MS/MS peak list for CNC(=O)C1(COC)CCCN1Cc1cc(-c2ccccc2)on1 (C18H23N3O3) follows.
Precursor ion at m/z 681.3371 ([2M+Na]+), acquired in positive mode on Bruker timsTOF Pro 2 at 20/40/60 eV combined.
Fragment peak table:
Peak m/z	352.163	193.099	193.096	186.129	185.130	185.123	153.104	147.054	135.092	114.091
Intensity	1000	55	60	48	91	52	58	31	21	140
annotation	C18H23N3NaO3+	-	C10H13N2O2+	-	-	-	C8H13N2O+	C6H8N2NaO+	C8H11N2+	C6H12NO+
Ion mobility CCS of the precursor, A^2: 260.7
